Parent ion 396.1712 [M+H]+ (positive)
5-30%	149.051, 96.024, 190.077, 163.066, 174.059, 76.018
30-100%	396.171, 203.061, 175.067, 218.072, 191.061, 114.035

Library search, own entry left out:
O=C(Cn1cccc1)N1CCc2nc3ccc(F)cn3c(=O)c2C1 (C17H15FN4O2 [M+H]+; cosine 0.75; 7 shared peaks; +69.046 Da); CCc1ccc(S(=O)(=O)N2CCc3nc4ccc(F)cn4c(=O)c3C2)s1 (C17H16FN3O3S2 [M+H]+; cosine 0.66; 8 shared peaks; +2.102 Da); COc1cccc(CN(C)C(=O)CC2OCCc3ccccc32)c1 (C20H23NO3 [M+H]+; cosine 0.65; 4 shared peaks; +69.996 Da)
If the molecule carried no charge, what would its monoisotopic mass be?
395.1645
Candidate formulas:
C22H22FN3O3 (-1.5 ppm), C17H31ClFN3S2 (+1.8 ppm), C11H24F3N5O7 (+2.9 ppm), C12H23ClF5N7 (+4.0 ppm); 48 CHNOPSFCl formulas within 5 ppm
Assigned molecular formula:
C22H22FN3O3
Annotate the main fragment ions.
218.072 C11H9FN3O+, 203.061 C11H8FN2O+, 175.067 C10H8FN2+
Compound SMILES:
C1c2c(nc3ccc(F)cn3c2=O)CCN1C(=O)COc1ccc(C(C)C)cc1
Instrument:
Orbitrap ID-X, MSn scans merged into one pseudo-MS2
Energy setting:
merged NCE 20/40/45/60
